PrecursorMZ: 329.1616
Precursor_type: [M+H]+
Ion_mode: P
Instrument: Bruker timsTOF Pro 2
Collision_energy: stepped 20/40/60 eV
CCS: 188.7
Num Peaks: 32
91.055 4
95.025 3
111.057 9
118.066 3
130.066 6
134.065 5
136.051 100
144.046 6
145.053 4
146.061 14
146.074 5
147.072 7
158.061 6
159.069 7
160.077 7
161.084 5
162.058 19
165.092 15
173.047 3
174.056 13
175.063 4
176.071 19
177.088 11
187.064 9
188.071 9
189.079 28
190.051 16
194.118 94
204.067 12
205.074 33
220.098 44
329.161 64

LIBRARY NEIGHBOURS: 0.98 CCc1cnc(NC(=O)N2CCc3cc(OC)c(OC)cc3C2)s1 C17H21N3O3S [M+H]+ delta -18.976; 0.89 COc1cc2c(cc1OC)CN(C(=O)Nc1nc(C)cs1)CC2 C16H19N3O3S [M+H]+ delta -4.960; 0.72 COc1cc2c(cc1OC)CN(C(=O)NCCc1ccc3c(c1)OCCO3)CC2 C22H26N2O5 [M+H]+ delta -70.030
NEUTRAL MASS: 328.1535
CANDIDATE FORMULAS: C17H20N4O3 (+2.4 ppm), C11H22F2N4O5 (-4.6 ppm), C11H25ClN4O5 (+9.1 ppm); 44 CHNOPSFCl formulas within 10 ppm
FORMULA: C17H20N4O3
GROUPS: methoxy; urea; benzene ring; pyrimidine
SMILES: COc1cc2c(cc1OC)CN(C(=O)Nc1ccnc(C)n1)CC2
